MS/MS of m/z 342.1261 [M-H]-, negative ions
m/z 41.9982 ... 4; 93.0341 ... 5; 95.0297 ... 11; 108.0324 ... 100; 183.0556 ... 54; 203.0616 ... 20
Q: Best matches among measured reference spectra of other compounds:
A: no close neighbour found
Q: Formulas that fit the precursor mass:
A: C18H18FN3O3 (+0.5 ppm), C14H17N9S (+1.8 ppm), C11H24ClFN5O2P (-1.9 ppm), C14H27Cl2NO4 (+4.8 ppm), C17H23ClFNO3 (-4.9 ppm); 31 CHNOPSFCl formulas within 5 ppm
Q: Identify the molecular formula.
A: C18H18FN3O3
Q: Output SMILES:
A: O=C(CC1CCCC(=O)N1)Nc1ccc(Oc2ccccc2F)nc1
Q: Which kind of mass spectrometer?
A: Orbitrap ID-X
Q: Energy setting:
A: NCE 60%
